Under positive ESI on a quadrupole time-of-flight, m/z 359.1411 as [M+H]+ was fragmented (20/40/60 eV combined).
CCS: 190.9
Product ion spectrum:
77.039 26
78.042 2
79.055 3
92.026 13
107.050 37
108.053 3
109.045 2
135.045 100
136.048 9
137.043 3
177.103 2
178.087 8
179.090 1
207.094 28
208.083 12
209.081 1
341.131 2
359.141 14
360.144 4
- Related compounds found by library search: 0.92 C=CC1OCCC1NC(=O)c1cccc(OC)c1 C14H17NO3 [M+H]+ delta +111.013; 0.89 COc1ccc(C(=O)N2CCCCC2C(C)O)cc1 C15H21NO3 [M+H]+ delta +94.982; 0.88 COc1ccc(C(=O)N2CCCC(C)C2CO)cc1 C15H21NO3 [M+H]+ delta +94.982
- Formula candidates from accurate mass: C19H19FN2O4 (+2.6 ppm), C11H20F6N2O4 (+3.1 ppm), C15H18N8OS (+3.9 ppm), C11H24ClFN6O2S (-4.4 ppm), C14H25F2O6P (-5.2 ppm); 91 CHNOPSFCl formulas within 10 ppm
- What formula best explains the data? C19H19FN2O4
- Is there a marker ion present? 135.045 = methylenedioxybenzyl or methoxybenzoyl, 109.045 = fluorobenzyl, 77.039 = phenyl
- Exam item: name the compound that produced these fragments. N-{2-[(5-fluoro-2,3-dihydro-1-benzofuran-2-yl)formamido]ethyl}-3-methoxybenzamide
- Predicted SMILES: COc1cccc(C(=O)NCCNC(=O)C2Cc3cc(F)ccc3O2)c1
